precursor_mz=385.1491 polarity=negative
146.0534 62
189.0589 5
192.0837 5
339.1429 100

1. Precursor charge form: [M+HCOO]-
2. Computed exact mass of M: 340.1511
3. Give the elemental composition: C16H19F3N4O
4. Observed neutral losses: CH2O2 (formic acid from the adduct) to 339.1429
5. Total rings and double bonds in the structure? 8
6. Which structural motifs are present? urea, benzene ring, pyrazole, aryl fluoride
7. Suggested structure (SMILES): Cc1cc(F)ccc1CC(C)NC(=O)Nc1ccn(CC(F)F)n1
8. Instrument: Bruker timsTOF Pro 2
9. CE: 20 eV
10. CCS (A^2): 193.7
